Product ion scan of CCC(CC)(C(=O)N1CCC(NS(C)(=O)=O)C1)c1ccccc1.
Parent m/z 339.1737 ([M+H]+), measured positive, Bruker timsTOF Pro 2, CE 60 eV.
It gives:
ABUNDANT, above 30% of base peak: 105.0707 91.0554
LESS ABUNDANT, 5-30%: 103.0554 79.0553 [C6H7+] 77.0398 [C6H5+]
